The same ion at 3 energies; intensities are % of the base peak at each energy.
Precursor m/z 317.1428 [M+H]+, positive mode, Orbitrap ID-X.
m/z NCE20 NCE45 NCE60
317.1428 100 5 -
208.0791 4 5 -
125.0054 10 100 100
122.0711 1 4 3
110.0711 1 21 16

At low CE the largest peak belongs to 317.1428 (C16H21N4OS+); by high CE, 125.0054 (C6H5OS+) is largest.
Q: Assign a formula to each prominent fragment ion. 125.0054 C6H5OS+, 110.0711 C5H8N3+. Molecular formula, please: C16H20N4OS. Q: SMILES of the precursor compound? c1(C(=O)N2CCC(Nc3cc(C)ncn3)CC2)cc(C)cs1.
